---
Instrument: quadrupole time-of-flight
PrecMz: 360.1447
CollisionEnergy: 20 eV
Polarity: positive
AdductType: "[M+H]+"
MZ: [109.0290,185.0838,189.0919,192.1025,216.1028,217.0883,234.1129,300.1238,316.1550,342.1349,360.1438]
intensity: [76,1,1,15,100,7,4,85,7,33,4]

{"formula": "C19H21NO6", "smiles": "COc1cc2c(cc1OC)C(CC(=O)O)N(C(=O)c1ccoc1C)CC2"}
